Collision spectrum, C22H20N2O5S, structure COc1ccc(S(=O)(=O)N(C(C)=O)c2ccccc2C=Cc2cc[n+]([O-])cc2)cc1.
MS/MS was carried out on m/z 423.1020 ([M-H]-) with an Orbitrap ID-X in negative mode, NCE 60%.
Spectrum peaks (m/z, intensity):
mz,intensity,formula
63.962,79,O2S-
93.034,17,C6H5O-
108.021,60,
127.051,14,
155.988,27,C6H4O3S-
171.012,100,C7H7O3S-
171.983,10,
181.077,56,C12H9N2-
182.061,12,
191.061,10,C13H7N2-
209.072,11,C13H9N2O-
